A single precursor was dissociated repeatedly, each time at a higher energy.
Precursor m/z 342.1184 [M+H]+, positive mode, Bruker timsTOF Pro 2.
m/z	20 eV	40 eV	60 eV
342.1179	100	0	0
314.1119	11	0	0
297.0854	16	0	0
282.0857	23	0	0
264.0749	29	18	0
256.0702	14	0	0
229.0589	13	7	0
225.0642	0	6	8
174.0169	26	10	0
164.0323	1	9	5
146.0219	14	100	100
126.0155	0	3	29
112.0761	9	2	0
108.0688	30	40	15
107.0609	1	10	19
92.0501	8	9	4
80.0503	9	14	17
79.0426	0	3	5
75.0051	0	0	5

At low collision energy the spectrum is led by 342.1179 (C14H15F3N5O2+); at high energy, 146.0219 (C6H3F3N+) takes over.
Question: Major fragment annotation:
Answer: 229.0589 C10H8F3N2O+, 174.0169 C7H3F3NO+, 146.0219 C6H3F3N+, 126.0155 C6H2F2N+, 107.0609 C6H7N2+
Question: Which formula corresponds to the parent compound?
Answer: C14H14F3N5O2
Question: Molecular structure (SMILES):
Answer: COC1CN(C(=O)c2ccc(C(F)(F)F)cn2)CC1c1c[nH]nn1
